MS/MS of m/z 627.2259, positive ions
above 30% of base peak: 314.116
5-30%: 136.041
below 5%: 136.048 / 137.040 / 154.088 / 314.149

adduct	[2M+H]+
formula	C13H19N3O4S
fragments	314.116 C13H20N3O4S+, 136.041 C7H6NO2+
smiles	c1cc(=O)n(C)cc1C(=O)NC1CCCN(S(C)(=O)=O)C1
instrument	Bruker timsTOF Pro 2
collision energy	stepped 20/40/60 eV
ccs	266.7
